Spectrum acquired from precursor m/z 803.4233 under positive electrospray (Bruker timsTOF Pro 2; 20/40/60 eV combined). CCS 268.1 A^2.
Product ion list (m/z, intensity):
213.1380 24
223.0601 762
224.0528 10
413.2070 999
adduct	[2M+Na]+
formula	C22H26N6O
smiles	c1cccc2c1N(C)CC(CC)N(C(=O)Nc1ccnn1Cc1ccccn1)C2
